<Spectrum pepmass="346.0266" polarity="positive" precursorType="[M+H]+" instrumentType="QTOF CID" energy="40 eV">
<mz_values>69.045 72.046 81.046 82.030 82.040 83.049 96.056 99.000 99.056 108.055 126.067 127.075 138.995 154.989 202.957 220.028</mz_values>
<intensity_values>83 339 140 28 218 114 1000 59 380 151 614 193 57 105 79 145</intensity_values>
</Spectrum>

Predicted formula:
C12H12ClN3O5S
Functional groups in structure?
carboxylic acid; alcohol; aniline nitrogen; sulfonamide; benzene ring; pyrazole; aryl chloride
Resolved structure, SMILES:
O=C(O)c1ccc(S(=O)(=O)Nc2cnn(CCO)c2)cc1Cl
